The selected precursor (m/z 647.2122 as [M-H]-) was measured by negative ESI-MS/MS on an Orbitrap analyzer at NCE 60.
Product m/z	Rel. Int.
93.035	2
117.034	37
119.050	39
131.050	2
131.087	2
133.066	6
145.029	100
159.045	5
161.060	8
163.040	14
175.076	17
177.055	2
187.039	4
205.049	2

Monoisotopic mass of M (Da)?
648.2207
Identify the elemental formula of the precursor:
C35H35O12-
Label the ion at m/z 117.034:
C8H5O-
What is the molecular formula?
C35H36O12
Compound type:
Cinnamic acids and derivatives / Hydroxycinnamic acids and derivatives
Structure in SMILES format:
CC1CC(OC2OC(COC(=O)C=Cc3ccc(O)cc3)C(OC(=O)C=Cc3ccc(O)cc3)C(O)C2O)Cc2cc(O)cc(O)c21
Name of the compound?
feroxin B
